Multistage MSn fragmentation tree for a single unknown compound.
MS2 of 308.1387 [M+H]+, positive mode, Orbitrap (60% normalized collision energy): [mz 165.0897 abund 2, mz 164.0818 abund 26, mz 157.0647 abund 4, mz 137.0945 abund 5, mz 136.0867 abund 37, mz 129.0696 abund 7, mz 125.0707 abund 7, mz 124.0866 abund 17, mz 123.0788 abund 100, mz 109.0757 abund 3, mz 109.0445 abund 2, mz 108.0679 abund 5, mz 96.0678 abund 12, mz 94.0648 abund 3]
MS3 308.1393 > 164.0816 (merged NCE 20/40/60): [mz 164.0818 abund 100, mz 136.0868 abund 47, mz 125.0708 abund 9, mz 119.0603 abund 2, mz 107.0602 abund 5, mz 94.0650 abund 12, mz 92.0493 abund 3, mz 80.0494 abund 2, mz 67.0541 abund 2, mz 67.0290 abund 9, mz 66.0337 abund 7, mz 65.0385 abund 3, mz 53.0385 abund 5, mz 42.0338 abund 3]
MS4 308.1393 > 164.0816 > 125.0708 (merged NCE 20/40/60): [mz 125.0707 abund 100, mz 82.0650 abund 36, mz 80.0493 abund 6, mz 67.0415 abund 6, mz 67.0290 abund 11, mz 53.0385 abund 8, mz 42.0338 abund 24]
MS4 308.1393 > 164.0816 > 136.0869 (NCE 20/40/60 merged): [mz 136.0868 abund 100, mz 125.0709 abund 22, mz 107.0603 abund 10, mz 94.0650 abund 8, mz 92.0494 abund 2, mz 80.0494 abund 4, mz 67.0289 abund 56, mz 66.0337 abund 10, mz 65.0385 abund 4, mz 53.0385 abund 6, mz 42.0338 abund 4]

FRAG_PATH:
C18H18N3O2+ -(C10H8O)-> C8H10N3O+ -(C2HN)-> C6H9N2O+
C18H18N3O2+ -(C10H8O)-> C8H10N3O+ -(CO)-> C7H10N3+
FORMULA: C18H17N3O2
NAME: N-(4,6-dimethyl-2-pyrimidinyl)-2-(2-naphthyloxy)acetamide
SMILES: Cc1cc(C)nc(NC(=O)COc2ccc3ccccc3c2)n1
